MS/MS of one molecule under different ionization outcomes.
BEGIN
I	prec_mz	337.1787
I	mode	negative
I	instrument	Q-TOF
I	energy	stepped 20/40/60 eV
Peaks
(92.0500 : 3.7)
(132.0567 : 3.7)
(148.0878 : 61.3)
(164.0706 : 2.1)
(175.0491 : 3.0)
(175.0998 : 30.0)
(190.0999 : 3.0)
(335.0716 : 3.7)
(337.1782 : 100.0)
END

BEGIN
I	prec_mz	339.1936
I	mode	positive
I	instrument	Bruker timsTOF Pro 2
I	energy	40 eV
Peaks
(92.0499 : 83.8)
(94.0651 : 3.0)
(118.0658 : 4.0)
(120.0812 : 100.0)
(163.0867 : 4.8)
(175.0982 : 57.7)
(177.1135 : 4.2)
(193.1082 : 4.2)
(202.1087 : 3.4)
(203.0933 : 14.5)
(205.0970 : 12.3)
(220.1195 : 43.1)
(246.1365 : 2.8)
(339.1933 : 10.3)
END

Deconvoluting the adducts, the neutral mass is 338.1860 from 337.1787 as [M-H]-, 338.1863 from 339.1936 as [M+H]+.
FORMULA	C18H22N6O
FRAGMENTS	from the [M-H]- precursor, 175.0998 C9H11N4-, 92.0500 C6H6N-
SMILES	CC(Cc1cccnc1)NC(=O)c1cc(C(C)(C)C)n2ncnc2n1
NAME	7-tert-butyl-N-[1-(pyridin-3-yl)propan-2-yl]-[1,2,4]triazolo[1,5-a]pyrimidine-5-carboxamide
